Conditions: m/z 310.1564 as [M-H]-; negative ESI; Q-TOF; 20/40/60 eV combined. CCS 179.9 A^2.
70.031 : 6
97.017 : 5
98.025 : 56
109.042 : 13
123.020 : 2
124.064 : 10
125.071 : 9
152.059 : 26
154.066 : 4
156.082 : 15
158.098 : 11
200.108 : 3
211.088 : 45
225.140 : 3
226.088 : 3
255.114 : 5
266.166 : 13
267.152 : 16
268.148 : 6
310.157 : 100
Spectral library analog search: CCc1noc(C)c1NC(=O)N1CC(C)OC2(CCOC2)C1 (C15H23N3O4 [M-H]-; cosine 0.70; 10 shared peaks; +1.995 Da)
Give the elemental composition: C18H21N3O2
Assign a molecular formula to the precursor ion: C18H20N3O2-
Major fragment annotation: 266.166 C17H20N3-, 156.082 C11H10N-, 152.059 C7H8N2O2-
What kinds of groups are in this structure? urea; benzene ring
Which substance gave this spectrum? N-(3-ethyl-5-methyl-1,2-oxazol-4-yl)-2',3'-dihydro-1'H-spiro[cyclopropane-1,4'-isoquinoline]-2'-carboxamide
What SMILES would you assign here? C(C)c1noc(C)c1NC(=O)N1Cc2ccccc2C2(CC2)C1
